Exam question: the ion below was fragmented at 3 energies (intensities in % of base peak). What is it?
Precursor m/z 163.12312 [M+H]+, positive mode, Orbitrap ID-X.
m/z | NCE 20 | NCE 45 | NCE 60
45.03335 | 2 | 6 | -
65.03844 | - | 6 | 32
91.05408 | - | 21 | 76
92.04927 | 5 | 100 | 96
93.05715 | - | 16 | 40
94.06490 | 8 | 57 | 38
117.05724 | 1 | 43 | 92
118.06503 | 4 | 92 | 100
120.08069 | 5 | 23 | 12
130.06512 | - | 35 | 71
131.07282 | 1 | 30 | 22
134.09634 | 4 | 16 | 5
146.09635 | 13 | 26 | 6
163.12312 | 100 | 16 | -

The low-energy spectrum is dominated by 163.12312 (C10H15N2+), the high-energy spectrum by 118.06503 (C8H8N+).
fragments: 146.09635 C10H12N+, 134.09634 C9H12N+, 131.07282 C9H9N+, 130.06512 C9H8N+, 120.08069 C8H10N+, 118.06503 C8H8N+, 117.05724 C8H7N+, 94.06490 C6H8N+
formula: C10H14N2
smiles: c1cncc(C2CCCCN2)c1
name: 3-(piperidin-2-yl)pyridine
